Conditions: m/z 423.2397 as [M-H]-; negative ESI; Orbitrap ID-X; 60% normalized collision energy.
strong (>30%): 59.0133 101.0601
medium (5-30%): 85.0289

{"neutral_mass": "424.2461", "formula": "C23H36O7", "precursor_ion": "C23H35O7-", "class": "Medium-chain hydroxy acids and derivatives", "name": "pravastatin", "smiles": "CC1C=CC2=CC(O)CC(OC(=O)C(C)CC)C2C1CCC(O)CC(O)CC(=O)O", "main_family": "Trichocomaceae"}
